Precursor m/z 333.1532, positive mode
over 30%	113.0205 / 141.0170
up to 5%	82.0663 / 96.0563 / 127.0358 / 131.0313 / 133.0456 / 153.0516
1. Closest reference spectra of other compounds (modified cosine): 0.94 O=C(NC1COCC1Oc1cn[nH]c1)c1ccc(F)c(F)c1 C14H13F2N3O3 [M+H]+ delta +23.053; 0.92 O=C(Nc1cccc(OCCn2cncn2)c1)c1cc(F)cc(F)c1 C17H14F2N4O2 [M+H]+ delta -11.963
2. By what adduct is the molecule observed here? [M+H]+
3. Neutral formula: C17H18F2N4O
4. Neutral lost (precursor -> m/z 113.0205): C11H16N4O
5. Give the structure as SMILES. C1CC1n1cnnc1C1CCN(C(=O)c2cc(F)cc(F)c2)CC1
6. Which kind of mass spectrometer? Bruker timsTOF Pro 2
7. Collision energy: 60 eV
8. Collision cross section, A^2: 176.2
